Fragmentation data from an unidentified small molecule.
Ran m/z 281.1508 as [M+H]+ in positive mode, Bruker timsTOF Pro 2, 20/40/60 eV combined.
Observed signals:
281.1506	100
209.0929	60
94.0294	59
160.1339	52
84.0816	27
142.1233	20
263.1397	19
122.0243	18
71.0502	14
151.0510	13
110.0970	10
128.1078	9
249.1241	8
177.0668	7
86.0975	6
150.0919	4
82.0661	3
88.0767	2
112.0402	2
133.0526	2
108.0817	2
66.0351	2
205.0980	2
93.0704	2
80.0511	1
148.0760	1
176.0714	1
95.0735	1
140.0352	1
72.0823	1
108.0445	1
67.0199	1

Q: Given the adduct [M+H]+, what is the neutral mass? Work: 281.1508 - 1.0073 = 280.1435 Da.
Candidates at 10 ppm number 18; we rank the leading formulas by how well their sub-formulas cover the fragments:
C14H20N2O4 +4.3 ppm, 91%
C8H21N6O3P +8.0 ppm, 65%
C9H21ClN6O2 +7.4 ppm, 59%
With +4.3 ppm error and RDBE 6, C14H20N2O4 fits the fragments better than the alternatives.
Formulas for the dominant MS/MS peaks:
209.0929 C10H13N2O3+, loss of C4H8O
160.1339 C8H18NO2+, loss of C6H3NO2
142.1233 C8H16NO+, loss of C6H5NO3
94.0294 C5H4NO+, loss of C9H17NO3
84.0816 C5H10N+, loss of C9H11NO4
Portions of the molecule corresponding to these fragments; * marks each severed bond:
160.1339 *N1CC(COC)OC(C)(C)C1
94.0294 *c1ncccc1O
Note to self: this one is COCC1CN(C(=O)c2ncccc2O)CC(C)(C)O1, C14H20N2O4.
